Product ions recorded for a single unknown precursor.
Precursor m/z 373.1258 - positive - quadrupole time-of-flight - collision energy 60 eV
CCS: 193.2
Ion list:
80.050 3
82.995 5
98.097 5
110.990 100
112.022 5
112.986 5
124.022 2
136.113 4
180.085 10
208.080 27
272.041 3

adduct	[M+H]+
formula	C16H24N2O4S2
smiles	CC1CCN(S(=O)(=O)c2ccc(C(=O)NCC3(C)COC3)s2)CC1
